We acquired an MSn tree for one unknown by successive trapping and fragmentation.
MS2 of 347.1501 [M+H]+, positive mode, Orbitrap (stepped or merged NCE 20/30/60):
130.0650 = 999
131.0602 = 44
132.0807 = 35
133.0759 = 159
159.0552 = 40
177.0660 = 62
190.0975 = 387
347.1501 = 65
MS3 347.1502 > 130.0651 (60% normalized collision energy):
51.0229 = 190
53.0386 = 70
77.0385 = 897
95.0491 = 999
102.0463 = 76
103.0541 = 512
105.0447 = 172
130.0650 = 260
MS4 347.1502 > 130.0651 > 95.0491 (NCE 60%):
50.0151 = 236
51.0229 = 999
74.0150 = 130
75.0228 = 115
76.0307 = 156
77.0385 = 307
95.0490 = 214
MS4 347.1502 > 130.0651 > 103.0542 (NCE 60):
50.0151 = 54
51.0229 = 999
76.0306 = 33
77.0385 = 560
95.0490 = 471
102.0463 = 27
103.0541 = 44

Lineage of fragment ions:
C20H19N4O2+ -(C11H11N3O2)-> C9H8N+ -(CHN)-> C8H7+
formula	C20H18N4O2
smiles	CNC(=O)c1cc2cc(NC(=O)Cc3c[nH]c4ccccc34)ccc2[nH]1
